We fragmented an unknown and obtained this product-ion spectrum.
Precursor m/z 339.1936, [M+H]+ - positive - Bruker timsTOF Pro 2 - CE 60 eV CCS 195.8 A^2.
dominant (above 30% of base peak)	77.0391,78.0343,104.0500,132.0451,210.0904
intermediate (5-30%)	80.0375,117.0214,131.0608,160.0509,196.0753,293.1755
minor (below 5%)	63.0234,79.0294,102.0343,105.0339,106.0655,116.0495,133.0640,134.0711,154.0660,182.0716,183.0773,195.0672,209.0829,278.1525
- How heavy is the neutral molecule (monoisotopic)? 338.1855
- What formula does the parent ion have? C18H23N6O+
- Product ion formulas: 160.0509 C8H6N3O+, 131.0608 C8H7N2+, 106.0655 C7H8N+, 104.0500 C7H6N+, 102.0343 C7H4N+, 80.0375 C4H4N2+, 78.0343 C5H4N+, 77.0391 C6H5+
- The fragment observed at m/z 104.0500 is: C7H6N+
- Loss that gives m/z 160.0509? C10H17N3
- What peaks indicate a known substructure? 105.0339 = benzoyl; 77.0391 = phenyl
- Predicted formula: C18H22N6O
- What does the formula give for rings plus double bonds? 11
- What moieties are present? amide; benzene ring; pyrazole
- In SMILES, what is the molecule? Cn1nnc2ccc(C(=O)Nc3cc(CC4CCCCC4)n[nH]3)cc21
